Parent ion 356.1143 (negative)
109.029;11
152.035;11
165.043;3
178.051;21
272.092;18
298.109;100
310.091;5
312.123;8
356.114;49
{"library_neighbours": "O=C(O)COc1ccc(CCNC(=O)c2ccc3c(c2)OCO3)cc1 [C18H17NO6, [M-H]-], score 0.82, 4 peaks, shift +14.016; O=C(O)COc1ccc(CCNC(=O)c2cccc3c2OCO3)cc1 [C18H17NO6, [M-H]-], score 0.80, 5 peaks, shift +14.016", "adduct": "[M-H]-", "formula": "C19H19NO6", "precursor_ion": "C19H18NO6-", "fragments": "298.109 C17H16NO4-; 272.092 C15H14NO4-; 178.051 C9H8NO3-; 152.035 C7H6NO3-; 109.029 C6H5O2-", "smiles": "O=C(O)COc1ccc(CCNC(=O)c2cccc3c2OCCO3)cc1", "instrument": "Bruker timsTOF Pro 2", "collision_energy": "stepped 20/40/60 eV", "ccs": "190.9"}
